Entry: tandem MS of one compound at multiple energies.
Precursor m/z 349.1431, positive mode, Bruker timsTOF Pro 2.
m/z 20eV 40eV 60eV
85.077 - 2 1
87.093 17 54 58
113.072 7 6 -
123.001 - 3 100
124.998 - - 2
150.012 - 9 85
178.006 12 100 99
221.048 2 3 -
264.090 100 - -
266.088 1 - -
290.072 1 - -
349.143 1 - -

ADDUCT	[M+H]+
FRAGMENTS	264.090 C13H15ClN3O+, 178.006 C9H5ClNO+, 150.012 C8H5ClN+, 87.093 C4H11N2+
FORMULA	C17H21ClN4O2
SMILES	CC(C)NC(=O)N1CCN(C(=O)c2cc3cc(Cl)ccc3[nH]2)CC1
